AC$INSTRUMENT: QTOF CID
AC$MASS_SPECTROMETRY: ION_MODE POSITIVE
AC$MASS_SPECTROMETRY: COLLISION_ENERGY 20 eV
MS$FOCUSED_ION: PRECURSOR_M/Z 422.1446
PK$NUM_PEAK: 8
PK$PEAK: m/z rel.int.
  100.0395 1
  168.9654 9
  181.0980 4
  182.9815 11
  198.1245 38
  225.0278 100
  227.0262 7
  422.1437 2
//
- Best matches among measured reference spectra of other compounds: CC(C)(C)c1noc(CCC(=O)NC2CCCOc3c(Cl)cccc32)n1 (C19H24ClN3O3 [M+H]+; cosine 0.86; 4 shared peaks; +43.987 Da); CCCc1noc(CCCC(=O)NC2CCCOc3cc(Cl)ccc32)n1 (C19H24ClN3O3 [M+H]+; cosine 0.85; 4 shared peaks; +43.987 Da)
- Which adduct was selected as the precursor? [M+H]+
- Provide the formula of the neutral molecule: C20H28BrN3O2
- Calculate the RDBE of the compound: 8
- Substructures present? amide; benzene ring; aryl bromide
- Candidate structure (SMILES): CC(C)C(C)(NC(=O)CCc1nc(C(C)(C)C)no1)c1ccc(Br)cc1
